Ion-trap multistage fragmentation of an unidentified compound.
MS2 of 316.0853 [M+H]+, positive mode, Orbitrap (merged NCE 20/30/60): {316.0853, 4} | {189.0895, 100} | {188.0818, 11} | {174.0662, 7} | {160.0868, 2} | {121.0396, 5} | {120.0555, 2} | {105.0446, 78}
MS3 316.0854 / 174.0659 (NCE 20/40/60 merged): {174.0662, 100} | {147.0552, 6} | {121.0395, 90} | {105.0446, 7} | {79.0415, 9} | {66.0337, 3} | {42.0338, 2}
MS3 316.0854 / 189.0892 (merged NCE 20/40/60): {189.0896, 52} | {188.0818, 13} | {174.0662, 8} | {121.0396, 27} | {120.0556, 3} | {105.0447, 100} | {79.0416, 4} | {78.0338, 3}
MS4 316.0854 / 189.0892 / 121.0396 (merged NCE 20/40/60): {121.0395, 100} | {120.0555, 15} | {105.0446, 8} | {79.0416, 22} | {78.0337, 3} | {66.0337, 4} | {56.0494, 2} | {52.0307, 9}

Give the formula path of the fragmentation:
C16H15ClN3O2+, minus C7H7ClO gives C9H8N3O+
C16H15ClN3O2+, minus C6H4ClO gives C10H11N3O+
FORMULA: C16H14ClN3O2
SMILES: CC(C)(Oc1ccc(Cl)cc1)c1nc(-c2ccncc2)no1
